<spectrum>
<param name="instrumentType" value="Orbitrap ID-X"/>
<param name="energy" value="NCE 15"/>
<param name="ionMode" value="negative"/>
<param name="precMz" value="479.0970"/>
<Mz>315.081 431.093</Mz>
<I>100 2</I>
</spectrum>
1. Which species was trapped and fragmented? [M+HCOO]-
2. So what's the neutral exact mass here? 434.0982
3. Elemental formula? C17H23FN2O6S2
4. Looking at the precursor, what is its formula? C18H24FN2O8S2-
5. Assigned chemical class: Benzoic acids and derivatives
6. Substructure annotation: amide, sulfone, tertiary amine, benzene ring, morpholine, aryl fluoride
7. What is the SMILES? O=C(NCCN1CCOCC1)c1cc(S(=O)(=O)C2CCS(=O)(=O)C2)ccc1F
